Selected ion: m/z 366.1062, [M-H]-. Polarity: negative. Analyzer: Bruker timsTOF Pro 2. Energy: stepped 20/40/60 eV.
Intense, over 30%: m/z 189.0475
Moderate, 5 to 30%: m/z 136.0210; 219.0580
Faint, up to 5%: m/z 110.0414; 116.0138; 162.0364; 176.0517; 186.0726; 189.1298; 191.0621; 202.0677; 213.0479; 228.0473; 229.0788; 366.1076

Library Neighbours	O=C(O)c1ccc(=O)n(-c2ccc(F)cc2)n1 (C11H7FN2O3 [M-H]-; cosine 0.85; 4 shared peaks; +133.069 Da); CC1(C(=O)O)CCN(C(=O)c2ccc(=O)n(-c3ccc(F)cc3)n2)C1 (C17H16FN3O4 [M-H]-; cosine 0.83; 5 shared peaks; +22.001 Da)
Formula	C20H15F2N3O2
Smiles	O=C(NC1CC1c1cccc(F)c1)c1ccc(=O)n(-c2ccc(F)cc2)n1
Name	1-(4-fluorophenyl)-N-[2-(3-fluorophenyl)cyclopropyl]-6-oxo-1,6-dihydropyridazine-3-carboxamide
